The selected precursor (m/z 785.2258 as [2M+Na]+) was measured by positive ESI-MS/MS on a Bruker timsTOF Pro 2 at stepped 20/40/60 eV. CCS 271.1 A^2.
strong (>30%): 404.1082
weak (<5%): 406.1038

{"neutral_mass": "381.1181", "formula": "C17H23N3O3S2"}
